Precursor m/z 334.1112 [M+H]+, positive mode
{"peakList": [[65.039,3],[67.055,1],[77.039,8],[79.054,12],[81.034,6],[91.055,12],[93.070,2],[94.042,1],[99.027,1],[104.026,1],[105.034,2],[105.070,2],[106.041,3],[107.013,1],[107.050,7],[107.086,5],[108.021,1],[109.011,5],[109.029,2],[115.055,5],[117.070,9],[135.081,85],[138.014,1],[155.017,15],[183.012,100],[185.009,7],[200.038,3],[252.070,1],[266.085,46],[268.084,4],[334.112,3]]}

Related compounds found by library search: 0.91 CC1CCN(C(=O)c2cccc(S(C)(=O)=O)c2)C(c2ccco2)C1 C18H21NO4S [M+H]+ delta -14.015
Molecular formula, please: C17H19NO4S
Class-specific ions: 77.039 = phenyl
Annotated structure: CS(=O)(=O)c1cccc(C(=O)N2CCCCC2c2ccco2)c1
Which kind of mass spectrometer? Bruker timsTOF Pro 2
Collision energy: stepped 20/40/60 eV
Collision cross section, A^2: 177.8
